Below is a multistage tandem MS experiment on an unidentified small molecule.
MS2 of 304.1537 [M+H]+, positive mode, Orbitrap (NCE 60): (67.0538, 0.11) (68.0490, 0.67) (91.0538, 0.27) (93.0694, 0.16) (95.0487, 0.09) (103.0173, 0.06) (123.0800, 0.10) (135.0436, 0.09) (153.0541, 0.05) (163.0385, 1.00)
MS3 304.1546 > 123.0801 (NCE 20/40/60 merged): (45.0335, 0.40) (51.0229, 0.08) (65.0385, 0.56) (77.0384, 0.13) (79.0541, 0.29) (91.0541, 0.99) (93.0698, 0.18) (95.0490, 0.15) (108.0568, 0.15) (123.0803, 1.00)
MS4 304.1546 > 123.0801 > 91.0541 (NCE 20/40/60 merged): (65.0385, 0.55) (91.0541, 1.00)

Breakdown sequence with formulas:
C17H22NO4+ -(C9H11NO3)-> C8H11O+ -(CH4O)-> C7H7+
1. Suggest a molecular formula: C17H21NO4
2. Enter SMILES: COC(=O)c1ccc(C(=O)N2C3CCC2CC(OC)C3)cc1
